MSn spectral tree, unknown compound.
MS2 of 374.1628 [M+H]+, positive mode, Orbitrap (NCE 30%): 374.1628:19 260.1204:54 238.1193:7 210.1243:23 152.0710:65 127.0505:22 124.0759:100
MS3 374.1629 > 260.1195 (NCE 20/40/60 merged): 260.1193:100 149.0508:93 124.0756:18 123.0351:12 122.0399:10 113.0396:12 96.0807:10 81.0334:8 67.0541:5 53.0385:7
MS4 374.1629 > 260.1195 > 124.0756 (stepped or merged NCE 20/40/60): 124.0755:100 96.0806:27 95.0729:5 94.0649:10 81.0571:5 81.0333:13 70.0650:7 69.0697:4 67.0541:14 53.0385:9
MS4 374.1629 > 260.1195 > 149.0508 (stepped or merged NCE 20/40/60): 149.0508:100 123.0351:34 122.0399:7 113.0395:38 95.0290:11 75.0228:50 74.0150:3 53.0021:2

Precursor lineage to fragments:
C18H21FN5O3+ -(C4H6N2O2)-> C14H15FN3O+ -(C7H5FN2)-> C7H10NO+
C18H21FN5O3+ -(C4H6N2O2)-> C14H15FN3O+ -(C6H9NO)-> C8H6FN2+
Q: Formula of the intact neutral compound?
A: C18H20FN5O3
Q: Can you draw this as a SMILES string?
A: O=C(CN1CCCC(c2nc(-c3ccc(F)cc3)no2)C1)N1CCNC1=O
